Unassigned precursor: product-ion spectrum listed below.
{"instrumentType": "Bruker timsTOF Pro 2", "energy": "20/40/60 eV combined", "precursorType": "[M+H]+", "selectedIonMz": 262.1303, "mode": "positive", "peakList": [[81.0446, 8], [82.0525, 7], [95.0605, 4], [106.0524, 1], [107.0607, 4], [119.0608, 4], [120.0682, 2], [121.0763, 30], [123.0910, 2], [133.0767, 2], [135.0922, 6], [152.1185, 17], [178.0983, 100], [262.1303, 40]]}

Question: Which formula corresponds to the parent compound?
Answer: C12H15N5O2
Question: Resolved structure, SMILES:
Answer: c12nccn1CC(CNC(=O)Nc1ccon1)CC2
